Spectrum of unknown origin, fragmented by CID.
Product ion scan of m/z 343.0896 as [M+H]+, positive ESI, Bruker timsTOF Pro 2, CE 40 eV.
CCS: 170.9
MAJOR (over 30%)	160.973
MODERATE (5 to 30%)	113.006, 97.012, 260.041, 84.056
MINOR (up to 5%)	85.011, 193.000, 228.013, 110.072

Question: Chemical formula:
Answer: C13H18N4O3S2
Question: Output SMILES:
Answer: COC1CC(c2nncn2C)N(S(=O)(=O)c2ccc(C)s2)C1
